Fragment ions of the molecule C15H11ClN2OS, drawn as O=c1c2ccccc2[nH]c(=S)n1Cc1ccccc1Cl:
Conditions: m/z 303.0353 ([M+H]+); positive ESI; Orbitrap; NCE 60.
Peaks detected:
strong (>30%): 125.0148 [C7H6Cl+] 178.0192 [C8H6N2OS+] 151.0082
medium (5-30%): 121.0102 89.0381 [C7H5+] 149.0163 [C7H5N2S+] 123.0131
weak (<5%): 122.0182 177.0116 [C8H5N2OS+] 44.9791 152.0160 150.0244 [C7H6N2S+]
